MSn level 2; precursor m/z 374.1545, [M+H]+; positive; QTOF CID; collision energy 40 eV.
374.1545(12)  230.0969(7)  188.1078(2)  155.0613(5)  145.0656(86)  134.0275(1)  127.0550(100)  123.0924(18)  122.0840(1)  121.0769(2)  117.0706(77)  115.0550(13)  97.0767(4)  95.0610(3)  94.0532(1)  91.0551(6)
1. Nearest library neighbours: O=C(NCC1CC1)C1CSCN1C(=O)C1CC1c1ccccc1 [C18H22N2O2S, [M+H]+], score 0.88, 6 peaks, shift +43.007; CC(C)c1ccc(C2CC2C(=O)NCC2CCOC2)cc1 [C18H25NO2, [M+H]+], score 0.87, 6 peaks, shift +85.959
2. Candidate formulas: C19H23N3O3S (+3.2 ppm), C11H19N9O6 (+3.7 ppm), C17H25F2N3S2 (+3.8 ppm), C16H25Cl2N5O (+9.7 ppm); 84 CHNOPSFCl formulas within 10 ppm
3. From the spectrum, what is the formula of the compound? C19H23N3O3S
4. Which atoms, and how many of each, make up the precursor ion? C19H24N3O3S+
5. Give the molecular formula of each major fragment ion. 145.0656 C10H9O+, 127.0550 C10H7+, 123.0924 C7H11N2+, 117.0706 C9H9+, 115.0550 C9H7+
6. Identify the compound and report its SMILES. CCn1cc(C2CS(=O)(=O)CCN2C(=O)C2CC2c2ccccc2)cn1
